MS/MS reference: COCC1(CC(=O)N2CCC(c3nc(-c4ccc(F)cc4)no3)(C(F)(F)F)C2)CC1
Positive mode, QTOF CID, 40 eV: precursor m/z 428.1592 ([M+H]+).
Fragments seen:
99.0805:213 146.0416:207 149.0514:146 163.0308:999 166.0479:137 262.0790:100 282.0853:89 396.1317:77
